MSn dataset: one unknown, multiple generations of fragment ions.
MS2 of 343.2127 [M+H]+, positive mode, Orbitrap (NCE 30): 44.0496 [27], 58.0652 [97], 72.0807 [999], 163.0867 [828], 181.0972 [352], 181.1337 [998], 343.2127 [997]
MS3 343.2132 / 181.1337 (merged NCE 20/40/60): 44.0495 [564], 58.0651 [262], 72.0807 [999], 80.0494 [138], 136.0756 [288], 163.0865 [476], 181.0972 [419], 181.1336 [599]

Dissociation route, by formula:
C19H27N4O2+, minus C9H10N2O gives C10H17N2O+
- From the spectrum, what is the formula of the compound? C19H26N4O2
- Elucidated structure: CN(C)CCOc1ccc(NC(=O)c2n[nH]c3c2CCCCC3)cc1
